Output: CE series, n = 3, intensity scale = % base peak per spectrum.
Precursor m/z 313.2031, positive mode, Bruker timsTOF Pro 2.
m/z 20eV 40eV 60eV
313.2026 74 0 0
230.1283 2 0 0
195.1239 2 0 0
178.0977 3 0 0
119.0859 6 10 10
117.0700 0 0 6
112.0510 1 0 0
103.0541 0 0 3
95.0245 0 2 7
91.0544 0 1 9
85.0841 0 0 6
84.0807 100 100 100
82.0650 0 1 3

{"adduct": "[M+H]+", "formula": "C18H24N4O", "smiles": "Cc1ccccc1C(C)NC(=O)c1ccn(C2CCCNC2)n1"}
